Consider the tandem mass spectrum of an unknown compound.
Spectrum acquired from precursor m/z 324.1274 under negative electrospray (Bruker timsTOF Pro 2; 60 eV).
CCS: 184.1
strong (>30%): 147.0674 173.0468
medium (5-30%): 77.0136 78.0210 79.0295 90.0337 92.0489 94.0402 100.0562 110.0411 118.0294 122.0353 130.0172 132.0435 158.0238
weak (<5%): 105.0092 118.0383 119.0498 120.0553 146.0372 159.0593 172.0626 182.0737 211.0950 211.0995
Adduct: [M-H]-
Neutral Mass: 325.1350
Precursor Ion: C14H16F2N5O2-
Formula: C14H17F2N5O2
Groups: alcohol, urea, pyridine, piperidine
Smiles: Cc1nc2ccc(NC(=O)N3CCC(F)(F)C(CO)C3)cn2n1
